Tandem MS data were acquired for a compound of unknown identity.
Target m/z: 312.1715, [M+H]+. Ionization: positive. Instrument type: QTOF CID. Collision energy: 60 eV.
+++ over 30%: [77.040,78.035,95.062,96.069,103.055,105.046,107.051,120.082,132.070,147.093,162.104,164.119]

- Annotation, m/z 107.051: C7H7O+
- Single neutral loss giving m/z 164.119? C9H8O2
- What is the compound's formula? C18H21N3O2
- Which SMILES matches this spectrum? O=C(CCc1ccccc1O)Nc1ccc(N2CCCC2)cn1
